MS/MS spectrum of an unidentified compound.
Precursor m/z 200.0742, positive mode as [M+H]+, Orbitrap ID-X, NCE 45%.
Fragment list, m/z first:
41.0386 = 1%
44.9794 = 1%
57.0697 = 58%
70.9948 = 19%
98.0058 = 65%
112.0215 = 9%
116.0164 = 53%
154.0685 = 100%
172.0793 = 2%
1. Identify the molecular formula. C9H13NO2S
2. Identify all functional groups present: carboxylic acid; thiazole
3. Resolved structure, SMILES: CC(C)(C)c1nc(CC(=O)O)cs1
